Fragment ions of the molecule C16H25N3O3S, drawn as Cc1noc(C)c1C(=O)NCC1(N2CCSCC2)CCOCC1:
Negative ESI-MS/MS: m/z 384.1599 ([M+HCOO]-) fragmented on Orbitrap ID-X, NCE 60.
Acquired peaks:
(96.0448 999)[C5H6NO-] (44.9977 843) (278.1501 635)[C14H20N3O3-] (57.9751 360) (151.0506 144)[C7H7N2O2-]
